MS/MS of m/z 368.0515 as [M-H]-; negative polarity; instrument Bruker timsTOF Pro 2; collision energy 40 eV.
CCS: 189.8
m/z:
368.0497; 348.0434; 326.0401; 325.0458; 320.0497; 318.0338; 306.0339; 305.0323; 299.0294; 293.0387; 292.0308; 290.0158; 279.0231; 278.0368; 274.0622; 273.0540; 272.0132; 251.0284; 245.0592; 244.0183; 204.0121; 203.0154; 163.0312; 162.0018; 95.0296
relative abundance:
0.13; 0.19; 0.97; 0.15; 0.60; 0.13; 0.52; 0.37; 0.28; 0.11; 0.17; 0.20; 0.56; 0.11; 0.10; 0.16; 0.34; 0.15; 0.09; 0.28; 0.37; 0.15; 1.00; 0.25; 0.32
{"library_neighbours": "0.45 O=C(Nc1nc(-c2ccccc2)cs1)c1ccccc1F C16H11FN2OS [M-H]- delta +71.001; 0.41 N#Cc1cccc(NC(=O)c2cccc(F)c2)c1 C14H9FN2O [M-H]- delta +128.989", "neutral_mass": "369.0583", "candidate_formulas": "C18H12FN3O3S (+1.2 ppm), C13H12F5N3O2S (+4.7 ppm), C15H16FN3O3S2 (-8.0 ppm); 148 CHNOPSFCl formulas within 10 ppm", "formula": "C18H12FN3O3S", "smiles": "O=C1COc2ccc(-c3csc(NC(=O)c4ccccc4F)n3)cc2N1"}
